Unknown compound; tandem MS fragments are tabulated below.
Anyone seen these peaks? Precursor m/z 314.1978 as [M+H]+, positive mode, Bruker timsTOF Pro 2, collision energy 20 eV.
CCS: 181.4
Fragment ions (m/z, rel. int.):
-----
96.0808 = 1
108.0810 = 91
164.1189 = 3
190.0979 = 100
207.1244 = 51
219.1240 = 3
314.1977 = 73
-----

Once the [M+H]+ adduct is accounted for, M = 314.1978 - 1.0073 = 313.1905 Da.
Q: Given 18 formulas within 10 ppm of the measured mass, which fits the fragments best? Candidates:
C9H25ClFN9 -0.1 ppm, 61%
C17H23N5O +0.8 ppm, 100%
C17H31NS2 +2.3 ppm, 59%
Scoring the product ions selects C17H23N5O (mass error +0.8 ppm, RDBE 9).
Taking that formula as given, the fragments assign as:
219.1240 C11H15N4O+, loss of C6H9N
207.1244 C10H15N4O+, loss of C7H9N
190.0979 C10H12N3O+, loss of C7H12N2
164.1189 C9H14N3+, loss of C8H10N2O
108.0810 C7H10N+, loss of C10H14N4O
The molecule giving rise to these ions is N(Cc1ccc(C)n1C)C(=O)Nc1ccc(N2CCCC2)nc1 (C17H23N5O).
Isomers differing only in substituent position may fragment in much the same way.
